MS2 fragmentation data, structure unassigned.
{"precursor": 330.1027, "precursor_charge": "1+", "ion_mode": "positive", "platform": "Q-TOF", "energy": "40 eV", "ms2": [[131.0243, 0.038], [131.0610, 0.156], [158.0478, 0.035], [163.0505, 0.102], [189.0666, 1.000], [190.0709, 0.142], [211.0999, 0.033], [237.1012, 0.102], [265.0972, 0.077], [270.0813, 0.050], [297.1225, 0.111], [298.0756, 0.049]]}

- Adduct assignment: [M+H]+
- Fragment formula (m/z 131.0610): C8H7N2+
- The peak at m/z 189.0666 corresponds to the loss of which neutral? C5H7N3S
- Assigned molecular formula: C15H15N5O2S
- How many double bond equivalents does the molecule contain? 11
- Key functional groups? ester, methoxy, thioether, pyridine, imidazole, pyrimidine
- Which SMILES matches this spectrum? COC(=O)c1cccn2cc(CSc3nc(C)cc(N)n3)nc12
